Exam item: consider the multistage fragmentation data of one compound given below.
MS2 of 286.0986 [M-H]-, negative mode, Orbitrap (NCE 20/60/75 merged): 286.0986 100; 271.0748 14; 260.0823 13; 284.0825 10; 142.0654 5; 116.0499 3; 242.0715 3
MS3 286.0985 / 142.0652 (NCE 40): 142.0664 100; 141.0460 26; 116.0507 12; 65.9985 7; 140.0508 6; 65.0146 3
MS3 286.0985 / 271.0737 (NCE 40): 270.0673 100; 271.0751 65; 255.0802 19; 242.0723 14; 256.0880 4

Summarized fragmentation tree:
C18H12N3O-, minus C8H4N2O gives C10H8N-
C18H12N3O-, minus CH3 gives C17H9N3O-
- From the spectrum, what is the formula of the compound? C18H13N3O
- Give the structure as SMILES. O=c1c2cnccc2cc2n1CCc1c-2[nH]c2ccccc12
- Any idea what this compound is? Parvine
- Source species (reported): Sarcocephalus latifolius, Sarcocephalus pobeguinii, Nauclea parva and 1 more
